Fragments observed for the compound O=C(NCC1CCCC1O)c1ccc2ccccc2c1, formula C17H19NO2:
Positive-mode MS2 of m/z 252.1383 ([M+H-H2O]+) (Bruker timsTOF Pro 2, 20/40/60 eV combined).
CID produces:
#mz|Intensity|assignment
77.040|0.05|C6H5+
79.055|0.07|C6H7+
126.047|0.07|C10H6+
127.055|0.72|C10H7+
129.068|0.03|
155.050|1.00|C11H7O+
252.139|0.34|C17H18NO+
